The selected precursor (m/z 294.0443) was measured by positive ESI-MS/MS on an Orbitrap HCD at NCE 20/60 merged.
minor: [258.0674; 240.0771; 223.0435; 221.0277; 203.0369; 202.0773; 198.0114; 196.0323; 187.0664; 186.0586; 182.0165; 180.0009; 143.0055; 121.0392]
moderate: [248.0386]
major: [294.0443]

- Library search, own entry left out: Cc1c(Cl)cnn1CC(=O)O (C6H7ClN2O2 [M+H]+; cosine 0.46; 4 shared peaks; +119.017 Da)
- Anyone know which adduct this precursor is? [M+H-H2O]+
- Mass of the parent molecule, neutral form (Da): 311.0480
- Formulas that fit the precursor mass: C15H15Cl2NO2 (-1.3 ppm), C9H12F2N3O5P (-2.2 ppm), C7H12F3NO9 (+3.8 ppm), C7H12ClFN7O2P (+4.3 ppm), C11H15F2NO3S2 (+4.7 ppm); 36 CHNOPSFCl formulas within 5 ppm
- Which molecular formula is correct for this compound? C15H15Cl2NO2
- Moieties: imide, benzene ring, aryl chloride
- Proper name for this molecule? 2-(3,4-dichlorophenyl)-5-methylhexahydro-1H-isoindole-1,3(2H)-dione
- Propose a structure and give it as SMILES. CC1CCC2C(=O)N(c3ccc(Cl)c(Cl)c3)C(=O)C2C1
